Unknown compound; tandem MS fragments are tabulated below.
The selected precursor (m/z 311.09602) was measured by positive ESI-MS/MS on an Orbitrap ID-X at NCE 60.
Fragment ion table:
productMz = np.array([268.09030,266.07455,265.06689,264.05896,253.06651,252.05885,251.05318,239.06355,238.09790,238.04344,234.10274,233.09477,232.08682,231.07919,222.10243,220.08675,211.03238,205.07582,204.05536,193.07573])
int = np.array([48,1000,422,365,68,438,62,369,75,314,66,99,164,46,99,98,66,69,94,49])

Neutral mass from [M+H]+: 311.09602 - 1.0073 = 310.0887 Da.
Neutral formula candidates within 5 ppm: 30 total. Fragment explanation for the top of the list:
C8H15F5N4OS +0.2 ppm, 100%
C16H14N4OS -0.3 ppm, 100%
C10H13F3N4O4 -0.5 ppm, 79%
C8H18N6O3S2 +1.8 ppm, 97%
C11H17F2N2O4P -2.1 ppm, 78%
Fragment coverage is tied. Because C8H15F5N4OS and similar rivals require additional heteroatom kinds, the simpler C16H14N4OS is chosen (-0.3 ppm; RDBE 12).
Can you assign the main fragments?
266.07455 C15H12N3S+, loss of formamide (or NH3 + CO) (CH3NO)
265.06689 C15H11N3S+, loss of CH4NO
264.05896 C15H10N3S+, loss of CH5NO
252.05885 C14H10N3S+, loss of C2H5NO
239.06355 C14H11N2S+, loss of C2H4N2O
238.04344 C13H8N3S+, loss of C3H7NO
222.10243 C14H12N3+, loss of C2H3NOS
220.08675 C14H10N3+, loss of C2H5NOS
204.05536 C13H6N3+, loss of C3H9NOS
Assigned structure N#Cc1c(SCC(N)=O)nc2c(c1-c1cccnc1)CCC2; molecular formula C16H14N4OS.
